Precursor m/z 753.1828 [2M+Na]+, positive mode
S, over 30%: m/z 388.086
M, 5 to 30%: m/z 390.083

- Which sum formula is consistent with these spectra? C17H20ClN3O2S
- MS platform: Bruker timsTOF Pro 2
- Which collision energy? stepped 20/40/60 eV
- Collision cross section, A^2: 260.4
